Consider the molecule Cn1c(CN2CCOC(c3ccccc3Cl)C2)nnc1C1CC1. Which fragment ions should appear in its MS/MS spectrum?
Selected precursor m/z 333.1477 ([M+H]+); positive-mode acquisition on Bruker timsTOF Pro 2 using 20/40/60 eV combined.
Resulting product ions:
103.0549(6) "C8H7+"
124.0878(6) "C6H10N3+"
125.0160(11) "C7H6Cl+"
130.0657(11) "C9H8N+"
136.0876(3) "C7H10N3+"
139.0315(5) "C8H8Cl+"
144.0816(10) "C10H10N+"
151.0288(4)
180.0583(27) "C10H11ClN+"
210.0687(100) "C11H13ClNO+"
333.1485(55) "C17H22ClN4O+"
